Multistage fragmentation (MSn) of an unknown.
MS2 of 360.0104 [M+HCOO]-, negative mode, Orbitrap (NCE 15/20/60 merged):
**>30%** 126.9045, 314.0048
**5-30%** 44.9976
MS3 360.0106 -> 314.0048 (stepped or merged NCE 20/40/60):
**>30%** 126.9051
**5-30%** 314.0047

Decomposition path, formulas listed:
C13H15INO3- -(CH2O2)-> C12H13INO-
FORMULA	C12H14INO
SMILES	O=C(Nc1ccc(I)cc1)C1CCCC1
